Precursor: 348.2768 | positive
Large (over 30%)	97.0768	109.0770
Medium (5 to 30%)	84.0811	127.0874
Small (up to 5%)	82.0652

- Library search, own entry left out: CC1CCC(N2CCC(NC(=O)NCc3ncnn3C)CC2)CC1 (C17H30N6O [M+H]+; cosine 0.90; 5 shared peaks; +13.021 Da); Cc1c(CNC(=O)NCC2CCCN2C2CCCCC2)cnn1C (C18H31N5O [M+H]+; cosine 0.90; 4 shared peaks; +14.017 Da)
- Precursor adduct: [M+H]+
- Calculate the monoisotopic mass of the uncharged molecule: 347.2685
- Formula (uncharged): C19H33N5O
- Assigned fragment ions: 127.0874 C6H11N2O+; 109.0770 C6H9N2+; 97.0768 C5H9N2+; 84.0811 C5H10N+
- What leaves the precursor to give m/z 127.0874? C13H23N3
- Annotated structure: C1(NC(=O)NCc2cnn(C)c2C)CCN(C2CCC(C)CC2)CC1
- Which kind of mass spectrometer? Bruker timsTOF Pro 2
- Energy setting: 60 eV
- CCS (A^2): 189.7
